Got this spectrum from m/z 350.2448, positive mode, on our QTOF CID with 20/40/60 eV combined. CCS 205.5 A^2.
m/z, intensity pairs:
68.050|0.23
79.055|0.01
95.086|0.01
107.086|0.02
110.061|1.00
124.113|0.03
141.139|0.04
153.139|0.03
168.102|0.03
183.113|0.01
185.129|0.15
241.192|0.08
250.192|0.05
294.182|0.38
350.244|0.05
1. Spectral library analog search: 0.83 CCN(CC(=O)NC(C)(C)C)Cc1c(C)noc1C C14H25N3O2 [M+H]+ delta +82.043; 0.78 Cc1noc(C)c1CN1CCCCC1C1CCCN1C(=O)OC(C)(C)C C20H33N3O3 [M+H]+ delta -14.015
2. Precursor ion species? [M+H]+
3. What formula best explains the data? C19H31N3O3
4. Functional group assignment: secondary amine, carbamate
5. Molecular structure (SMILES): Cc1noc(C)c1CNC1CCC2(CC1)CN(C(=O)OC(C)(C)C)C2
